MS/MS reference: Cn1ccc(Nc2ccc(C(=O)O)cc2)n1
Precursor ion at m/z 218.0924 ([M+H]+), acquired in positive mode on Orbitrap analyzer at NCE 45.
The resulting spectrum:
44.050 : 0.09; 65.039 : 0.23; 92.050 : 1.00; 93.057 : 0.12; 95.049 : 0.11; 96.056 : 0.57; 97.064 : 0.20; 104.050 : 0.19; 106.065 : 0.35; 130.065 : 0.24; 131.061 : 0.18; 132.068 : 0.15; 133.076 : 0.09; 145.076 : 0.16; 158.071 : 0.15; 159.079 : 0.42; 172.087 : 0.45; 173.095 : 0.92; 174.103 : 0.54; 200.082 : 0.11
